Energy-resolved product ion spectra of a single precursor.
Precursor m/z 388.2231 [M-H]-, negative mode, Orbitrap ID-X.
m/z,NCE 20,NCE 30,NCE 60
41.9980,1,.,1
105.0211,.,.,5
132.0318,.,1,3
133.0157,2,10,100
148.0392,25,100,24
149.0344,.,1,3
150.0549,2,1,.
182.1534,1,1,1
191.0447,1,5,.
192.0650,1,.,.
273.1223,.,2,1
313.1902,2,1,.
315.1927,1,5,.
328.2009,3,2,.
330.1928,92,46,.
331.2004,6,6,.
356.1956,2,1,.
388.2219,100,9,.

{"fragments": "330.1928 C19H26N2O3-, 148.0392 C8H6NO2-", "formula": "C21H31N3O4", "smiles": "c1cc(C=NNC(=O)C2CCC(C(C)(C)C)CC2)cc(OC)c1OCC(N)=O"}
